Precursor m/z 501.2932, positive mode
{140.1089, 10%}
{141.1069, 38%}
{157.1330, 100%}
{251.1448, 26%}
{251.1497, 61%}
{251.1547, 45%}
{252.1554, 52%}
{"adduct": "[2M+H]+", "neutral_mass": "250.1430", "formula": "C12H18N4O2", "fragments": "251.1497 C12H19N4O2+; 157.1330 C8H17N2O+; 140.1089 C8H14NO+", "rdbe": "6", "smiles": "CC(=O)N1CCC(CNC(=O)c2cn[nH]c2)CC1", "instrument": "Bruker timsTOF Pro 2", "collision_energy": "40 eV", "ccs": "220.1"}
